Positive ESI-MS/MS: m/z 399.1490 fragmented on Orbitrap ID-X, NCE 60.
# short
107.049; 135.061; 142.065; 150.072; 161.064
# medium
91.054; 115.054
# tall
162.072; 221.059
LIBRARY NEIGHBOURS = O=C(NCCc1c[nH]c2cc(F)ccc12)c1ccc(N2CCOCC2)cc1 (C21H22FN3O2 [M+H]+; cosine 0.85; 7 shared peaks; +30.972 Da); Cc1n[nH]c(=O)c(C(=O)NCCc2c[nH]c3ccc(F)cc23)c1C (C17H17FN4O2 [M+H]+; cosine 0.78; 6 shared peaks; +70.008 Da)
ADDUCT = [M+H]+
NEUTRAL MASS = 398.1418
CANDIDATE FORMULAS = C20H19F5N2O (-0.1 ppm), C15H29Cl2N4O2P (+3.0 ppm), C17H20F2N4O5 (+3.9 ppm); 75 CHNOPSFCl formulas within 5 ppm
FORMULA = C20H19F5N2O
PRECURSOR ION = C20H20F5N2O+
FRAGMENTS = 221.059 C10H9F4O+; 162.072 C10H9FN+; 161.064 C10H8FN+; 150.072 C9H9FN+; 142.065 C10H8N+; 115.054 C9H7+; 91.054 C7H7+
DIAGNOSTIC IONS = 91.054 = benzyl/tropylium
CLASS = Tryptamines and derivatives
GROUPS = secondary amine, benzene ring, indole, aryl fluoride
SMILES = C(CNCc1cccc(OCC(F)(F)C(F)F)c1)c1c[nH]c2cc(F)ccc12
NAME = Idalopirdine
